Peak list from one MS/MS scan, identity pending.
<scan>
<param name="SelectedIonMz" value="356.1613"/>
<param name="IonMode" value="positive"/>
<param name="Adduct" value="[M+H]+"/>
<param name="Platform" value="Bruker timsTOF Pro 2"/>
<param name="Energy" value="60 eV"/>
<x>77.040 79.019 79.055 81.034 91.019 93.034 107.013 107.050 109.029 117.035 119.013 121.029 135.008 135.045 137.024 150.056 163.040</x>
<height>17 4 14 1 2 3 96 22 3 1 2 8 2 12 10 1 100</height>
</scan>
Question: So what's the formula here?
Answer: C19H21N3O4
Question: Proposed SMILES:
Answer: COc1ccnc(N2CCN(C(=O)c3cccc4c3OCCO4)CC2)c1
